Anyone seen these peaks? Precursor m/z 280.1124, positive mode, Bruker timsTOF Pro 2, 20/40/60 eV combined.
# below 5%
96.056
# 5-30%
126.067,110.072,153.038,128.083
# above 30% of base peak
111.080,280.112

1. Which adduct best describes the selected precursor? [M+H]+
2. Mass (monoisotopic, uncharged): 279.1041
3. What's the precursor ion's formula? C13H18N3O2S+
4. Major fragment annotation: 153.038 C8H9OS+; 110.072 C5H8N3+
5. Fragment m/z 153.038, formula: C8H9OS+
6. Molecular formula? C13H17N3O2S
7. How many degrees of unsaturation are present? 7
8. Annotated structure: Cc1ccc(S(=O)(=O)Cc2nnc(C)n2C)cc1C
9. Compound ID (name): 3-[(3,4-dimethylbenzenesulfonyl)methyl]-4,5-dimethyl-4H-1,2,4-triazole
